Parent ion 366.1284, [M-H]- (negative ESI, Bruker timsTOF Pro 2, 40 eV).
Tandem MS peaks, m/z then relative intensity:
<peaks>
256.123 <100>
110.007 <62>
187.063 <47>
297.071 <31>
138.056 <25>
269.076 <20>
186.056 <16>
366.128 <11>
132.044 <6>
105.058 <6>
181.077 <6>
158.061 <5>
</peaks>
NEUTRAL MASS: 367.1354
PRECURSOR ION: C20H20N3O2S-
FRAGMENTS: 256.123 C15H16N2O2-, 187.063 C11H9NO2-, 110.007 C5H4NS-
FORMULA: C20H21N3O2S
RDBE: 12
GROUPS: amide, lactam, thioether, benzene ring, pyridine
SMILES: C1(C(=O)Nc2cccc(CSc3ccccn3)c2)CC(=O)N(C2CC2)C1
